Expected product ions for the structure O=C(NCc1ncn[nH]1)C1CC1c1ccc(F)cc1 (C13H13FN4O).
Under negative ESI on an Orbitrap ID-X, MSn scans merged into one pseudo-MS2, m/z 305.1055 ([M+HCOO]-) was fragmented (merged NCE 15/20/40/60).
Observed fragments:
  [259.0999,1.00]
  [41.9984,0.35]
  [178.0673,0.27]
  [98.0360,0.19]
  [68.0254,0.10]
  [97.0520,0.05]
